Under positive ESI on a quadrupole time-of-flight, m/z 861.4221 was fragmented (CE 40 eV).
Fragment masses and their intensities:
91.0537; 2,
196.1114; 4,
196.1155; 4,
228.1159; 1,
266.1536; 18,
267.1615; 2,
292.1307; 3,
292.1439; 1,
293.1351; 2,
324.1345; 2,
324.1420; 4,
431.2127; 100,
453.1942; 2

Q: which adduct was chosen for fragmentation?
[2M+H]+
Molecular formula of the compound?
C27H27FN2O2
Can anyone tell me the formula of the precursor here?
C54H55F2N4O4+
Name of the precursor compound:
1-benzyl-N-[2-(4-fluorophenyl)ethyl]-6-oxo-2-phenylpiperidine-3-carboxamide
Compound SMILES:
O=C(NCCc1ccc(F)cc1)C1CCC(=O)N(Cc2ccccc2)C1c1ccccc1
